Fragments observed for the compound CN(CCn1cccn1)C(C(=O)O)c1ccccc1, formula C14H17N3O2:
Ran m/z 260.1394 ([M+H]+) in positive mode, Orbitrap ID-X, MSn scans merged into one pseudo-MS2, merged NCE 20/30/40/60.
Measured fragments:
big peaks (>30%): 58.0650 [C3H8N+], 79.0540 [C6H7+], 107.0490 [C7H7O+], 135.0438 [C8H7O2+], 192.1018 [C11H14NO2+] | mid-size peaks (5-30%): 42.0338 [C2H4N+], 77.0385 [C6H5+], 86.0598 [C4H8NO+], 95.0490, 126.1023 [C6H12N3+], 146.0962 [C10H12N+], 167.0814 [C8H11N2O2+], 214.1339 [C13H16N3+], 260.1393 [C14H18N3O2+] | small peaks (<5%): 51.0229, 53.0385, 105.0446 [C6H5N2+], 105.0697 [C8H9+], 131.0728 [C9H9N+], 174.0913 [C11H12NO+]
